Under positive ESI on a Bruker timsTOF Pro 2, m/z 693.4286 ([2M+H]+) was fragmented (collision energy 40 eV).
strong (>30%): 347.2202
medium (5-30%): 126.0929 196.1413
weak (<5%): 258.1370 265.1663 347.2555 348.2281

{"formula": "C17H26N6O2", "smiles": "O=C(Cc1cc(C)[nH]n1)NCC1OCCN(CC)C1c1cncn1C", "name": "N-{[(2S,3S)-4-ethyl-3-(1-methyl-1H-imidazol-5-yl)morpholin-2-yl]methyl}-2-(5-methyl-1H-pyrazol-3-yl)acetamide"}
